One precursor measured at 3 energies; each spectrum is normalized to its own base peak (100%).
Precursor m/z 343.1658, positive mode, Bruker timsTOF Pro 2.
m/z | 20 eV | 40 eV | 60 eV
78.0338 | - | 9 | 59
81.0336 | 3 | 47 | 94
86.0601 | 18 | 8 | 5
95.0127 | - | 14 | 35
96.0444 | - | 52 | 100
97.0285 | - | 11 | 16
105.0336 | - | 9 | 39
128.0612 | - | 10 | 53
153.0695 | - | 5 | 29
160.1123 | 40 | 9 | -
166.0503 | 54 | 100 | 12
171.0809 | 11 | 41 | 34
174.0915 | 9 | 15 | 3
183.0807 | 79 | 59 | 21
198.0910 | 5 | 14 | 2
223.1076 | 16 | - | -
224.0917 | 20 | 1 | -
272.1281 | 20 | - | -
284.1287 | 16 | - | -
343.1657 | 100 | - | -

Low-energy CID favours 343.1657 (C19H23N2O4+), whereas high-energy CID favours 96.0444 (C5H6NO+).
Q: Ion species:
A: [M+H]+
Q: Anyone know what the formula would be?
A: C19H22N2O4
Q: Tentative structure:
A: c1cc(CNC(C)=O)oc1C(=O)N1CC(c2ccccc2)OCC1C
